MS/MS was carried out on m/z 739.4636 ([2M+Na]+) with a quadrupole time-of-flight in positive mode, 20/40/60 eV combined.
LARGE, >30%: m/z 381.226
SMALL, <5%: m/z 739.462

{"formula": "C20H30N4O2", "precursor_ion": "C40H60N8NaO4+"}
